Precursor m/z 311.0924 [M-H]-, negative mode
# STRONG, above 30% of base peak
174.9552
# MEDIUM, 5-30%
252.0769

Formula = C18H16O5
Instrument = Orbitrap ID-X
Collision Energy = 20% (normalized)
